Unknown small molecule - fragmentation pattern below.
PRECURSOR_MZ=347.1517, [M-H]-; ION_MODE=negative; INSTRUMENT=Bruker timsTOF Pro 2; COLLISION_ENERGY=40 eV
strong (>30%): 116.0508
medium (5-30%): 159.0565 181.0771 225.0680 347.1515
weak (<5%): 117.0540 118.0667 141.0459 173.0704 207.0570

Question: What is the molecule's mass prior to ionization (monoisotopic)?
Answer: 348.1586
Question: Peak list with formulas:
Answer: 225.0680 C13H9N2O2-, 181.0771 C12H9N2-, 159.0565 C9H7N2O-, 116.0508 C8H6N-
Question: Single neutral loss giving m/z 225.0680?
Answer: C7H10N2
Question: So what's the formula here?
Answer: C20H20N4O2
Question: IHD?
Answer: 13
Question: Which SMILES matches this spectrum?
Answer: c1cccc2[nH]c(C(=O)NCC3CC(=O)N(C)C3c3ccncc3)cc12
